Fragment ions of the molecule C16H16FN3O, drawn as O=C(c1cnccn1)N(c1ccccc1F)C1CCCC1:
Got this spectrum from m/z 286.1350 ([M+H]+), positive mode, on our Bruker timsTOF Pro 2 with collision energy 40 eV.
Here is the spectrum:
# major (above 30% of base peak)
79.030 200.063 [C11H7FN3+]
# moderate (5-30%)
107.024 [C5H3N2O+]
# minor (below 5%)
122.042 [C7H5FN+]
CCS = 160.0
